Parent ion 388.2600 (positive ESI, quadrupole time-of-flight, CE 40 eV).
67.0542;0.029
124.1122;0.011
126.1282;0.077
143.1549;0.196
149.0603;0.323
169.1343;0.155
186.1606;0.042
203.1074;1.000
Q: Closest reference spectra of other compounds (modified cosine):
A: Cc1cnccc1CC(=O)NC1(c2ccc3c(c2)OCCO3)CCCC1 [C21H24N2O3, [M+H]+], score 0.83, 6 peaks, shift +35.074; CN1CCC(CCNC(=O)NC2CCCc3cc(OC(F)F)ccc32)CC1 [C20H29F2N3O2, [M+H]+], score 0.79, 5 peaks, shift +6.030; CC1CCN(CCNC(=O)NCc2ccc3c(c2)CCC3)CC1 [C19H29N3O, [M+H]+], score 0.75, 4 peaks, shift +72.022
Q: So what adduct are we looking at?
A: [M+H]+
Q: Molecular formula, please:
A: C22H33N3O3
Q: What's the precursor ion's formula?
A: C22H34N3O3+
Q: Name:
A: 1-[1-(2,3-dihydro-1,4-benzodioxin-6-yl)cyclopentyl]-3-[(1-propylpyrrolidin-3-yl)methyl]urea
Q: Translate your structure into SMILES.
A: CCCN1CCC(CNC(=O)NC2(c3ccc4c(c3)OCCO4)CCCC2)C1
